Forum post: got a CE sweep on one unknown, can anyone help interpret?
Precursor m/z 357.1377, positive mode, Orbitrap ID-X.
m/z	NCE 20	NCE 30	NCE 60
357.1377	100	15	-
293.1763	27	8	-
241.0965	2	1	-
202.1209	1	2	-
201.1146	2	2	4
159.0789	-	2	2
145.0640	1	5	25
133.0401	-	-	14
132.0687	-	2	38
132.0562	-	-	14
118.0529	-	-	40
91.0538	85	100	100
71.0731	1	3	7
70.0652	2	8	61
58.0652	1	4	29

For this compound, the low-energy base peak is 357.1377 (C18H21N4O2S+) and the high-energy base peak is 91.0538 (C7H7+).
- State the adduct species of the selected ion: [M+H]+
- Which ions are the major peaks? 132.0687 C8H8N2+, 132.0562 C7H6N3+, 118.0529 C7H6N2+, 91.0538 C7H7+, 70.0652 C4H8N+, 58.0652 C3H8N+
- Provide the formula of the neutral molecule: C18H20N4O2S
- Give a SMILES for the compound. CN(C1CCN(c2ccc(C#N)nc2)C1)S(=O)(=O)Cc1ccccc1
